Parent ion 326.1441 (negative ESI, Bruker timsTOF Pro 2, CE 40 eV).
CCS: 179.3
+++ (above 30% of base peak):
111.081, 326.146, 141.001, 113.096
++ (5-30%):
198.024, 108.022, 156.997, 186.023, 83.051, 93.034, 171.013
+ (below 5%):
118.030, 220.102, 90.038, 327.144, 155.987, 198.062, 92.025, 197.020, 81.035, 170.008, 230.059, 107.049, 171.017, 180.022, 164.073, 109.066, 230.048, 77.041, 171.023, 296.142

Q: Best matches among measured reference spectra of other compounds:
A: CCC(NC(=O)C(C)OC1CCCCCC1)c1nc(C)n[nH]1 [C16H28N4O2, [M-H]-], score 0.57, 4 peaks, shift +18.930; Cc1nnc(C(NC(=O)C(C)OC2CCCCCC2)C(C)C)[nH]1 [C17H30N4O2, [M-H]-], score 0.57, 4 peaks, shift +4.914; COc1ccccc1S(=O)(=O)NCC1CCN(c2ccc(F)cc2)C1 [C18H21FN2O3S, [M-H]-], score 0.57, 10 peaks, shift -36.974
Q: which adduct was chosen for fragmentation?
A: [M-H]-
Q: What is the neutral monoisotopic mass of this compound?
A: 327.1504
Q: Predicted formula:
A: C16H25NO4S
Q: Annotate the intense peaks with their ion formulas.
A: 198.024 C8H8NO3S-; 186.023 C7H8NO3S-; 156.997 C6H5O3S-; 141.001 C6H5O2S-; 113.096 C7H13O-; 111.081 C7H11O-; 93.034 C6H5O-; 83.051 C5H7O-
Q: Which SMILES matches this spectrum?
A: COc1ccccc1S(=O)(=O)NCCOC1CCCCCC1
